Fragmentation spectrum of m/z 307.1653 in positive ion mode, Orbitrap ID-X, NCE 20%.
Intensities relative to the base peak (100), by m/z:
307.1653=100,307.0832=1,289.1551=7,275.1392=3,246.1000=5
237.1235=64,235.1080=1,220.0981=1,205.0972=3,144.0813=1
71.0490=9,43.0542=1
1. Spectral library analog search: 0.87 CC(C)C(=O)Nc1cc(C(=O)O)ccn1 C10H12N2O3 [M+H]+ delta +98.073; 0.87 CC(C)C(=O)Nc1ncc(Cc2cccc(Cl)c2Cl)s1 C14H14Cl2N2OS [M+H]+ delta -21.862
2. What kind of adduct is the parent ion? [M+H]+
3. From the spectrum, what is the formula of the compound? C16H22N2O4
4. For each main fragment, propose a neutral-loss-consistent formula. 289.1551 C16H21N2O3+, 237.1235 C12H17N2O3+, 71.0490 C4H7O+
5. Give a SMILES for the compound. CCCC(=O)Nc1cc(C(=O)OC)ccc1N1CCOCC1
6. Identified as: methyl 3-(butyrylamino)-4-(4-morpholinyl)benzoate
